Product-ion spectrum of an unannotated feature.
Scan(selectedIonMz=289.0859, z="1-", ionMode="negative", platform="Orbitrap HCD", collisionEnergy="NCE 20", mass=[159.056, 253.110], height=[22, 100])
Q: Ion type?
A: [M+Cl]-
Q: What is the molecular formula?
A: C14H14N4O
Q: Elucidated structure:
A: c1(C)cc(CNC(=O)c2cc3ccccc3[nH]2)n[nH]1
